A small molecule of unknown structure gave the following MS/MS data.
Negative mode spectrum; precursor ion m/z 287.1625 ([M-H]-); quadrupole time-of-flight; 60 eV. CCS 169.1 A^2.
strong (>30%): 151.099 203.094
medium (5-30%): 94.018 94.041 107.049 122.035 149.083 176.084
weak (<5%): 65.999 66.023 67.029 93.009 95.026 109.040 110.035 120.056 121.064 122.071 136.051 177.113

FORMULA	C14H20N6O
SMILES	CC(C)n1cnnc1C1CCN(C(=O)c2cn[nH]c2)CC1
